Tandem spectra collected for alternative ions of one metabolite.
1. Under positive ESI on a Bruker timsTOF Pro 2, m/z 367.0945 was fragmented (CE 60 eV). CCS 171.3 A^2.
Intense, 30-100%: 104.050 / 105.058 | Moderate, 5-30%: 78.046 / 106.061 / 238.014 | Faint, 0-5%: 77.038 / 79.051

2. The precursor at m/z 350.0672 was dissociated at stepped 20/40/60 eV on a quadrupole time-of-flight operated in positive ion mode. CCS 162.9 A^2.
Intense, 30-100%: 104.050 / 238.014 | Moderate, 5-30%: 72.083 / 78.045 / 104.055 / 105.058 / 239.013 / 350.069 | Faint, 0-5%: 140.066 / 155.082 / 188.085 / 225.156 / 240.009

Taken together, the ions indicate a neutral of 366.0872 from 367.0945 as [M+H]+; 366.0865 from 350.0672 as [M+H-NH3]+.
Formula	C14H17F3N2O4S
Fragments	from the [M+H-NH3]+ precursor, 238.014 C8H7F3NO2S+; 105.058 C7H7N+; 104.050 C7H6N+; 78.045 C6H6+
Smiles	C1CC(CNc2ccccc2S(=O)(=O)C(F)(F)F)(C(N)=O)CCO1
